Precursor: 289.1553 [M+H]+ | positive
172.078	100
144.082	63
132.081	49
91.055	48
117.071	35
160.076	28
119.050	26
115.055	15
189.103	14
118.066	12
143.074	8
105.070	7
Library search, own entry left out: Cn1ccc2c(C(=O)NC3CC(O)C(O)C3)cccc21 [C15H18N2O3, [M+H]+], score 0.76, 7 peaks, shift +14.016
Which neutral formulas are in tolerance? C13H21FN2O4 (-1.8 ppm), C16H20N2O3 (+2.2 ppm), C14H25O4P (-3.5 ppm), C10H21N6O2P (+5.8 ppm); 20 CHNOPSFCl formulas within 10 ppm
What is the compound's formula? C16H20N2O3
Candidate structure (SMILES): Cc1ccc(-c2cc(CNC(C)(C)CC(=O)O)on2)cc1
MS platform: Bruker timsTOF Pro 2
Energy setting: 40 eV
Collision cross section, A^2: 177.4
